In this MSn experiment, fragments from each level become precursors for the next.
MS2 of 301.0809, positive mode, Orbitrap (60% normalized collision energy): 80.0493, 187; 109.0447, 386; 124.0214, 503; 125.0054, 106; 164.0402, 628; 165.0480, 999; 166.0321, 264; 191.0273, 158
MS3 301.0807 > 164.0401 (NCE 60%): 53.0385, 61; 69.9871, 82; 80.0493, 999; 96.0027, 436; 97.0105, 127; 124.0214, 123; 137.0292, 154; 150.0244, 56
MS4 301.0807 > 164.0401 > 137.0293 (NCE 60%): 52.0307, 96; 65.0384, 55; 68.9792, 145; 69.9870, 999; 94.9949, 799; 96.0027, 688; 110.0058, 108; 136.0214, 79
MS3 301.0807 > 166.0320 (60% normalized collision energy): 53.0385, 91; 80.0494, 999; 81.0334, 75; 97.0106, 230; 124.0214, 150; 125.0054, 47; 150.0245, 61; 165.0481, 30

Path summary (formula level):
C16H14FN2OS+ -(C8H6FO)-> C8H8N2S+ -(CHN)-> C7H7NS+
Adduct: [M+H]+
Formula: C16H13FN2OS
Smiles: Cc1nc2ccc(NC(=O)Cc3ccc(F)cc3)cc2s1
